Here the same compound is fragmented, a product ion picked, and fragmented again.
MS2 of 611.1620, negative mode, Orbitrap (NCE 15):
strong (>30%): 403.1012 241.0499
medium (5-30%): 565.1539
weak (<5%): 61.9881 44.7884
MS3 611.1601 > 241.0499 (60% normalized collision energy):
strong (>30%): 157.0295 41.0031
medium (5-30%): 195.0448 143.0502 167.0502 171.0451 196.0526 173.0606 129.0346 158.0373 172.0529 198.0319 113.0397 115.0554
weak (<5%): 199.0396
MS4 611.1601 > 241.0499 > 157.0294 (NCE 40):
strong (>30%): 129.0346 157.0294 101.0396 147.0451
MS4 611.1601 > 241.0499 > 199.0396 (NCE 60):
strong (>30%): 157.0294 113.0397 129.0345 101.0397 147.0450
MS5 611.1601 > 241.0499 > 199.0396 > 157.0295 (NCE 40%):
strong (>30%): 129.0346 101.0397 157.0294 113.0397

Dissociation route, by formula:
C27H31O16- -(C13H22O12)-> C14H9O4- -(C4H4O2)-> C10H5O2-
C27H31O16- -(C13H22O12)-> C14H9O4- -(C2H2O)-> C12H7O3- -(C2H2O)-> C10H5O2-
1. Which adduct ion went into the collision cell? [M+HCOO]-
2. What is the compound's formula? C26H30O14
3. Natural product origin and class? Shikimates and Phenylpropanoids; Isoflavonoids
4. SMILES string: OCC1OC(Oc2cc(O)cc(-c3cc4ccc(OC5OC(CO)C(O)C(O)C5O)cc4o3)c2)C(O)C(O)C1O
5. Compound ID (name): Mulberroside F
6. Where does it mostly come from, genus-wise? Morus
